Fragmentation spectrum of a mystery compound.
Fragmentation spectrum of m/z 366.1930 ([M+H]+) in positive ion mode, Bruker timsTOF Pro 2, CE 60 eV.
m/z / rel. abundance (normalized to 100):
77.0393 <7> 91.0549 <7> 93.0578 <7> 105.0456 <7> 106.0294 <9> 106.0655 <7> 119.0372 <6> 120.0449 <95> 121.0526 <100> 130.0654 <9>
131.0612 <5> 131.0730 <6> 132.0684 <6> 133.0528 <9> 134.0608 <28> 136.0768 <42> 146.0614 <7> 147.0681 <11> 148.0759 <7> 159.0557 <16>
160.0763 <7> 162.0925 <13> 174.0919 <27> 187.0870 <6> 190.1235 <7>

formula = C20H23N5O2
smiles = COc1ccccc1N1CCC(Nc2ncccc2-c2nc(C)no2)CC1
